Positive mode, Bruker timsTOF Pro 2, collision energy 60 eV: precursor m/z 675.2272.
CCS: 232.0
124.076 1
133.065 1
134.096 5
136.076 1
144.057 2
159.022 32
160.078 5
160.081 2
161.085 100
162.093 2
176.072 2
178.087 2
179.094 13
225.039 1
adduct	[2M+H]+
neutral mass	337.1096
formula	C15H19N3O4S
name	3-[3-(N-methyl-1,5-dimethyl-1H-pyrazole-4-sulfonamido)phenyl]propanoic acid
smiles	Cc1c(S(=O)(=O)N(C)c2cccc(CCC(=O)O)c2)cnn1C
